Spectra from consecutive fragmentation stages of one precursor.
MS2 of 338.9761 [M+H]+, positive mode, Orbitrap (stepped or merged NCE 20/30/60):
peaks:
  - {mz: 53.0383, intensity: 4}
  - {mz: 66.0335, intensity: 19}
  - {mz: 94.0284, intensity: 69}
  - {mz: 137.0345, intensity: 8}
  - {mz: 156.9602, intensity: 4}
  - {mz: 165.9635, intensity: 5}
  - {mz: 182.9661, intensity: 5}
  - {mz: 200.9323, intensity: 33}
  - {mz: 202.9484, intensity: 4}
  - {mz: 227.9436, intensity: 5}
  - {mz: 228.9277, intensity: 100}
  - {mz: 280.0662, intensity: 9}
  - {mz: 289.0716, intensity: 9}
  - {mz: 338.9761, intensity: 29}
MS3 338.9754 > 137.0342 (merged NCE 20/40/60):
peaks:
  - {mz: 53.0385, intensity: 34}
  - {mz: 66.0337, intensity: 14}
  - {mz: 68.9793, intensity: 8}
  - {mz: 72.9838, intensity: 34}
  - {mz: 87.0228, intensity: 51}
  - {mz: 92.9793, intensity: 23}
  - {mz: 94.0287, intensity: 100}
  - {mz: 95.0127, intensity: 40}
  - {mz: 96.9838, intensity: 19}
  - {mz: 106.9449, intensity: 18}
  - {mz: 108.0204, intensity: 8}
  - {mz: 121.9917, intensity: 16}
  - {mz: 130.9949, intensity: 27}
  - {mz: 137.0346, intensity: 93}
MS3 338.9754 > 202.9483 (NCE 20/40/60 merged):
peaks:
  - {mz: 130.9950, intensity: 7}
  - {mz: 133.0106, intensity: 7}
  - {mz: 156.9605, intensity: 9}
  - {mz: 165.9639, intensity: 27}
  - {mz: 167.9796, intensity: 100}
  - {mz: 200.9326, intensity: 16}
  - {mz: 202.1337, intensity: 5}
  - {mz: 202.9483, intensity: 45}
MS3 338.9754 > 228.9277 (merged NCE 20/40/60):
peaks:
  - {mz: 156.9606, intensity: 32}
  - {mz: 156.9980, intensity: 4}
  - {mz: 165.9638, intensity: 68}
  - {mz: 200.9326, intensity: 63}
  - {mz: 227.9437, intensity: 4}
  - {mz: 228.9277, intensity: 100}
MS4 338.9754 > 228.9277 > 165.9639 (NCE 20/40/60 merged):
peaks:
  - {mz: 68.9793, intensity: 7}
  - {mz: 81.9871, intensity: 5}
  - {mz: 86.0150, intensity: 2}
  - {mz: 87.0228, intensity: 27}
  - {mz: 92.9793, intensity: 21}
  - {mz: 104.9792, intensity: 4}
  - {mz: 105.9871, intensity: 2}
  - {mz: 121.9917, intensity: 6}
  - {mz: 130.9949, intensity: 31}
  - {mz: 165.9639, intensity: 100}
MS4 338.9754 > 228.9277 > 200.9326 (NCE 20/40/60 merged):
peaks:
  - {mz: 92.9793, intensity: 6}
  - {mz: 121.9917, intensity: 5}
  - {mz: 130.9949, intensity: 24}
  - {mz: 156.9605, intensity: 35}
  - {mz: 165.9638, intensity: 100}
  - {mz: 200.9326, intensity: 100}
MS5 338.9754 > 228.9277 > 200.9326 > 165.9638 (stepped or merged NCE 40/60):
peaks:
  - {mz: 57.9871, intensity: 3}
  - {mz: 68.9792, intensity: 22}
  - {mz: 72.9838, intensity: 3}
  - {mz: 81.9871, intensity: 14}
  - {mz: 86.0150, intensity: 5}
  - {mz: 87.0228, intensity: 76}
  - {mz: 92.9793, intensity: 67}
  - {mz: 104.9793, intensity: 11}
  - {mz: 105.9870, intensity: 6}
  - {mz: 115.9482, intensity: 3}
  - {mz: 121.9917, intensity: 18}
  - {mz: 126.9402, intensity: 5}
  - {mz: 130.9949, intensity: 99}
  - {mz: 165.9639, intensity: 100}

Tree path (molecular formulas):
C14H9Cl2N2O2S+ -(C8H4Cl2S)-> C6H5N2O2+
C14H9Cl2N2O2S+ -(C6H4N2O2)-> C8H5Cl2S+
C14H9Cl2N2O2S+ -(C5H6N2O)-> C9H3Cl2OS+ -(CClO)-> C8H3ClS+
C14H9Cl2N2O2S+ -(C5H6N2O)-> C9H3Cl2OS+ -(CO)-> C8H3Cl2S+ -(Cl)-> C8H3ClS+
So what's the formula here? C14H8Cl2N2O2S
Structural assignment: O=C(NN=Cc1ccoc1)c1sc2cccc(Cl)c2c1Cl
Best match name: 3,4-dichloro-N'-(3-furylmethylene)-1-benzothiophene-2-carbohydrazide
